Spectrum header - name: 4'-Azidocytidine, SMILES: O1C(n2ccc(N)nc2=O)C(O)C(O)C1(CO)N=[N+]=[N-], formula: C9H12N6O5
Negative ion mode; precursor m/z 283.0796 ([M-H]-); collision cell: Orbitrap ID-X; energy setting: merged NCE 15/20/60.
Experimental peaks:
**Dominant, over 30%** 41.9981 [CNO-]	110.0356 [C4H4N3O-]	152.0463 [C6H6N3O2-]
